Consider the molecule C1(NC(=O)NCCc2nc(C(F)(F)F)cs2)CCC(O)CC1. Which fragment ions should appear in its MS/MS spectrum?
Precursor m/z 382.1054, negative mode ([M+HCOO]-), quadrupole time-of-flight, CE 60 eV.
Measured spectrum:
Intense [>30%]: m/z 145.9883 [C5H2F2NS-],165.9943 [C5H3F3NS-]
Moderate [5-30%]: m/z 124.9661,157.0998 [C7H13N2O2-]
Faint [<5%]: m/z 124.9696
Ion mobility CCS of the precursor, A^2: 187.6
